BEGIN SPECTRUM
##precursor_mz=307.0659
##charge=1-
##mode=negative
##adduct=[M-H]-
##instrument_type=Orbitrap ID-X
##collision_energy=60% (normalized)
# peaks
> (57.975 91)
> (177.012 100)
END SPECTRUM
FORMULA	C16H12N4OS
SMILES	O=c1nc(SCc2nc3ccccc3[nH]2)[nH]c2ccccc12
